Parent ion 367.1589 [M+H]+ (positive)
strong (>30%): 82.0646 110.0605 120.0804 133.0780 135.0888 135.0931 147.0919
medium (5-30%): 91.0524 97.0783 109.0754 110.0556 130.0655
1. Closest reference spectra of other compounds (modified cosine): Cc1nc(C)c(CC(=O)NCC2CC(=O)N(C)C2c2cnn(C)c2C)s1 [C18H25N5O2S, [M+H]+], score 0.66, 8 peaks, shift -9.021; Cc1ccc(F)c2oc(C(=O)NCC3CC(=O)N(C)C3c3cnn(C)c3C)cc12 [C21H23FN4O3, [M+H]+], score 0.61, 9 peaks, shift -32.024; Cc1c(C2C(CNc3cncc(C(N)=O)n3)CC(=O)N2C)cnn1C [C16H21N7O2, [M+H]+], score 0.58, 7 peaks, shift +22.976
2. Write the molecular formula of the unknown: C17H20F2N4O3
3. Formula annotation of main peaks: 110.0605 C6H8NO+; 97.0783 C5H9N2+
4. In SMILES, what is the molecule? Cc1c(C2C(CNC(=O)c3ccc(C(F)F)o3)CC(=O)N2C)cnn1C
5. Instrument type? Bruker timsTOF Pro 2
6. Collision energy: 60 eV
7. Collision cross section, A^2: 182.3
